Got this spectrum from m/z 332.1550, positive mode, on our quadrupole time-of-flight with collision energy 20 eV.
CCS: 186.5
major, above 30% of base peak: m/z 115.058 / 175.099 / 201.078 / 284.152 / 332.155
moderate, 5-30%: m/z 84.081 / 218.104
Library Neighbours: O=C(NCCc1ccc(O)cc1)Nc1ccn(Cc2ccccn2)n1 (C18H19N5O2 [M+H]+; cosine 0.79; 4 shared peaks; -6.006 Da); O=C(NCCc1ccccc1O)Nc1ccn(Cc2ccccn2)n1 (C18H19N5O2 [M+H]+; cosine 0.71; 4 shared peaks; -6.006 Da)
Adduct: [M+H]+
Neutral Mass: 331.1467
Candidate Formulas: C13H28ClFNO3P (-0.6 ppm), C16H21N5OS (+3.1 ppm), C12H27ClFN3O2S (-5.8 ppm); 43 CHNOPSFCl formulas within 10 ppm
Formula: C16H21N5OS
Precursor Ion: C16H22N5OS+
Neutral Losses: CH4S (methanethiol) to 284.152
Name: 3-{[1-(methylsulfanyl)cyclobutyl]methyl}-1-{1-[(pyridin-2-yl)methyl]-1H-pyrazol-4-yl}urea
Smiles: CSC1(CNC(=O)Nc2cnn(Cc3ccccn3)c2)CCC1
